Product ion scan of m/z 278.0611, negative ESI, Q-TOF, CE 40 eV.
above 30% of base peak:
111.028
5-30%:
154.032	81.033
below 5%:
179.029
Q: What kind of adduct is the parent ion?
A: [M-H]-
Q: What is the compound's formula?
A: C12H13N3O3S
Q: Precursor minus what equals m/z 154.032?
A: C5H4N2O2
Q: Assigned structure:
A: Cc1cc(C(=O)Nc2ccn(CC(=O)O)n2)sc1C
Q: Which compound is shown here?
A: 2-[3-(4,5-dimethylthiophene-2-amido)-1H-pyrazol-1-yl]acetic acid
